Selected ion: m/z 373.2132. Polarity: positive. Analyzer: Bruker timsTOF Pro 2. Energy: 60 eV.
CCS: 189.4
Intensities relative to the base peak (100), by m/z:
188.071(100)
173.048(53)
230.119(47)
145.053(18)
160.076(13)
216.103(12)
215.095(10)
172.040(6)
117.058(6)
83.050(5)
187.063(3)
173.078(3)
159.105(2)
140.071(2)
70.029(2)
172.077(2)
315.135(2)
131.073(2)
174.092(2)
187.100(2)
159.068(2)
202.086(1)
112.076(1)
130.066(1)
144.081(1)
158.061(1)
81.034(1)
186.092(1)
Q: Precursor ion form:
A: [M+H]+
Q: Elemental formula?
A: C21H28N2O4
Q: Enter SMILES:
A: CCCn1c(C)c(C(=O)N2CCOCC23CCOC3)c2cc(OC)ccc21
Q: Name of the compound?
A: 6-(5-methoxy-2-methyl-1-propyl-1H-indole-3-carbonyl)-2,9-dioxa-6-azaspiro[4.5]decane
